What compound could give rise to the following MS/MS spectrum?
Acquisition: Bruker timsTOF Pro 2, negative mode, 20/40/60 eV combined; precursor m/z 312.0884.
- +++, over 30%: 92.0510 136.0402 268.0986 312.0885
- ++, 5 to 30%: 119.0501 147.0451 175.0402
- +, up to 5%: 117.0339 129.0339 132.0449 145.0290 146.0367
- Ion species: [M-H]-
- Main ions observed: 268.0986 C16H14NO3-; 175.0402 C10H7O3-; 136.0402 C7H6NO2-; 119.0501 C8H7O-; 92.0510 C6H6N-
- Suggest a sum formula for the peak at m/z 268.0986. C16H14NO3-
- Identify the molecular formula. C17H15NO5
- Notes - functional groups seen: carboxylic acid; amide; benzene ring
- Connectivity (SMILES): O=C(CCc1ccc2c(c1)OCO2)Nc1ccccc1C(=O)O
- Compound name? 2-[3-(1,3-dioxaindan-5-yl)propanamido]benzoic acid
